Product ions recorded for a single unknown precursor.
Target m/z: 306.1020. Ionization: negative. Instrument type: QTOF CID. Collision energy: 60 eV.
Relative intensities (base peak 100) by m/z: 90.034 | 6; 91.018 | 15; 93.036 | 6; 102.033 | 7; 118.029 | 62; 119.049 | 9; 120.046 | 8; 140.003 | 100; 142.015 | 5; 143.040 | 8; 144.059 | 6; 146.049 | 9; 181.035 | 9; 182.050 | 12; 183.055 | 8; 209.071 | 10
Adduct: [M-H]-
Formula: C15H18ClN3O2
Smiles: Cn1cc(C2OCCC2NCc2cc(O)cc(Cl)c2)cn1
